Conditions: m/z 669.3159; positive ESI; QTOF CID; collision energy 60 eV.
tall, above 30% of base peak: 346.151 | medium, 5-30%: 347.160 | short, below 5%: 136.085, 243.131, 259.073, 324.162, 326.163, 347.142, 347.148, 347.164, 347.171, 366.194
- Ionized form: [2M+Na]+
- Neutral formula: C19H21N3O2
- Assigned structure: N#Cc1ccccc1CN1CCC(C(=O)NCc2ccco2)CC1
- Compound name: 1-[(2-cyanophenyl)methyl]-N-[(furan-2-yl)methyl]piperidine-4-carboxamide
